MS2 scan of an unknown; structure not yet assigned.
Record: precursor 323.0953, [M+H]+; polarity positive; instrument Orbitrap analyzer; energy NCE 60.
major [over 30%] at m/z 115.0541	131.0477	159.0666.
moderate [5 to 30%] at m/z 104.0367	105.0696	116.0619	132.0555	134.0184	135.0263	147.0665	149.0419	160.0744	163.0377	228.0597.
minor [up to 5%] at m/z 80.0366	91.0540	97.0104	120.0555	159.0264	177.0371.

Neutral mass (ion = [M+H]+): 323.0953 - 1.0073 = 322.0880 Da.
At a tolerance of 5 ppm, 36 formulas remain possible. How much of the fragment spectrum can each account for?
C12H14F4N4S +1.5 ppm, 96%
C10H11FN10S +2.3 ppm, 96%
C17H14N4OS -2.5 ppm, 98%
The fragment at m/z 177.0371 argues against C12H14F4N4S, since only C17H14N4OS gives a fit, namely C10H9OS+.
Of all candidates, C17H14N4OS explains the product ions best (-2.5 ppm, RDBE 13).
Explained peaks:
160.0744 C8H8N4+, loss of C9H7OS
159.0666 C8H7N4+, loss of C9H8OS
149.0419 C9H9S+, loss of C8H6N4O
147.0665 C7H7N4+, loss of C10H8OS
134.0184 C8H6S+, loss of C9H9N4O
132.0555 C7H6N3+, loss of C10H9NOS
131.0477 C7H5N3+, loss of C10H10NOS
Proposed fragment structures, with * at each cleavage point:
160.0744 *CNc1ncnc2ncccc12
159.0666 *CNc1ncnc2ncccc12
147.0665 *Nc1ncnc2ncccc12
132.0555 *c1ncnc2ncccc12
Annotation: s1ccc(C(CNc2ncnc3ncccc23)c2ccco2)c1, C17H14N4OS
